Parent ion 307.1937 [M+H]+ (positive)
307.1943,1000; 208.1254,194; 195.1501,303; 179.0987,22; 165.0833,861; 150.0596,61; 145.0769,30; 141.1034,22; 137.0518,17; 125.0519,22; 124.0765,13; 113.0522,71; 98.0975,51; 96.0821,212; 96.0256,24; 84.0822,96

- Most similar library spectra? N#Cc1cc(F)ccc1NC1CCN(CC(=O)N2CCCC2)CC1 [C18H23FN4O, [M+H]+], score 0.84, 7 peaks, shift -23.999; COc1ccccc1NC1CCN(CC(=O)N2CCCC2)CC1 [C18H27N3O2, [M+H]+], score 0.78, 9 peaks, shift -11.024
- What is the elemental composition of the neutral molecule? C16H23FN4O
- Functional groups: amide, tertiary amine, pyridine, piperidine, pyrrolidine, aryl fluoride
- Deduced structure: O=C(CN1CCC(Nc2ncccc2F)CC1)N1CCCC1
- MS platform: Bruker timsTOF Pro 2
- CE: stepped 20/40/60 eV
- CCS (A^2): 173.6
